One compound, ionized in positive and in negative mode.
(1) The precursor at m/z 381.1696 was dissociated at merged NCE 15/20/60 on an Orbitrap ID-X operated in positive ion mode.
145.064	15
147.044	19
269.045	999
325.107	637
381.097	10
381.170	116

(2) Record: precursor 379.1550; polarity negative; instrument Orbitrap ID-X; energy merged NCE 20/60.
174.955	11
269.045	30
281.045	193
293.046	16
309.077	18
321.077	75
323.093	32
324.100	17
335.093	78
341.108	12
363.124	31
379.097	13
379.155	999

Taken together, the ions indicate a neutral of 380.1623 from 381.1696 as [M+H]+; 380.1623 from 379.1550 as [M-H]-.
Proposed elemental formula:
C23H24O5
Main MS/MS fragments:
from the [M+H]+ precursor, 325.107 C19H17O5+, 269.045 C15H9O5+
Predicted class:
Organoheterocyclic compounds > Benzopyrans
Structural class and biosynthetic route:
Shikimates and Phenylpropanoids / Xanthones / Plant xanthones
Annotation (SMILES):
CC(C)=CCc1c(O)c(CC=C(C)C)c2oc3c(O)cccc3c(=O)c2c1O
Putative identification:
8-Desoxygartanin
